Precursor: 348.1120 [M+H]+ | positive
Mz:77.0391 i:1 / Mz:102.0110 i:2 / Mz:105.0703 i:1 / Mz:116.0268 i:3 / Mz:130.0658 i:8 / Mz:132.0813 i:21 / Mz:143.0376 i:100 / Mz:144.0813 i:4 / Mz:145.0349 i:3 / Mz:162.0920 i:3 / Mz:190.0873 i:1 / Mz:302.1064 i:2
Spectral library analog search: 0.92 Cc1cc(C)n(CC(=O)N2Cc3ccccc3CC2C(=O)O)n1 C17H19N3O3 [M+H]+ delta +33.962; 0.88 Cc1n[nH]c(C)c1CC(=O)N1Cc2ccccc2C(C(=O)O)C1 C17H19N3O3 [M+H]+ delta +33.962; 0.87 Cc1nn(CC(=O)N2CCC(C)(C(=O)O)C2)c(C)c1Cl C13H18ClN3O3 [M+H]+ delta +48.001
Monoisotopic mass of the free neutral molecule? 347.1037
From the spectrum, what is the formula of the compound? C17H18ClN3O3
Top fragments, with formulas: 143.0376 C6H8ClN2+, 132.0813 C9H10N+, 130.0658 C9H8N+
What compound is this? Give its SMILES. C1(C(=O)O)Cc2ccccc2CN1C(=O)Cn1nc(C)c(Cl)c1C
Identify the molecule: 2-[2-(4-chloro-3,5-dimethyl-1H-pyrazol-1-yl)acetyl]-1,2,3,4-tetrahydroisoquinoline-3-carboxylic acid
Instrument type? Bruker timsTOF Pro 2
CE: 40 eV
Collision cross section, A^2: 179.2
